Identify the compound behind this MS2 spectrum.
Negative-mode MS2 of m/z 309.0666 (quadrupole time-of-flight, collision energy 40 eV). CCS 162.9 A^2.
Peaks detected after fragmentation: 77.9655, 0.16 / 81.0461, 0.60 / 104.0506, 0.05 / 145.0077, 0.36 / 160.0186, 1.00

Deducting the [M-H]- adduct from the precursor gives 309.0666 + 1.0073 = 310.0739 Da.
The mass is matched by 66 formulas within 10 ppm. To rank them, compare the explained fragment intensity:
C12H14N4O4S +1.0 ppm, 100%
C9H15FN4O5S -2.7 ppm, 100%
C10H19N2O5PS -4.4 ppm, 100%
Parsimony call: C12H14N4O4S (+1.0 ppm, RDBE 8) beats C9H15FN4O5S, which covers the fragments equally but needs more heteroatom kinds.
Consistent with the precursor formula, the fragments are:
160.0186 C4H6N3O2S-, loss of C8H7NO2
145.0077 C4H5N2O2S-, loss of C8H8N2O2
104.0506 C7H6N-, loss of C5H7N3O4S
81.0461 C4H5N2-, loss of C8H8N2O4S
77.9655 NO2S-, loss of C12H13N3O2
Annotated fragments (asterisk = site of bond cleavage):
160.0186 *NS(=O)(=O)c1ccnn1C
145.0077 *S(=O)(=O)c1ccnn1C
104.0506 *C(*)Cc1ccncc1
81.0461 *c1ccnn1C
With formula C12H14N4O4S, the structure that explains the spectrum is Cn1nccc1S(=O)(=O)NC(Cc1ccncc1)C(=O)O.
